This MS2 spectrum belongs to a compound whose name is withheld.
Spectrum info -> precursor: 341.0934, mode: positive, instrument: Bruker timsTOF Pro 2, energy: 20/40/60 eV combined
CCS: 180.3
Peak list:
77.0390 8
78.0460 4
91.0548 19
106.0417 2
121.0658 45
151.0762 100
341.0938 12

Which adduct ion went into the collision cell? [M+Na]+. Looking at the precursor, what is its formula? C16H18N2NaO3S+. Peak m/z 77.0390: C6H5+. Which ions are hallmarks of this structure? 121.0658 = methoxybenzyl; 91.0548 = benzyl/tropylium; 77.0390 = phenyl. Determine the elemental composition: C16H18N2O3S. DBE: 9. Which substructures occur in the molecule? amide, methoxy, benzene ring, thiazole. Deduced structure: c1(N(Cc2ccc(OC)cc2OC)C(=O)C2CC2)nccs1.
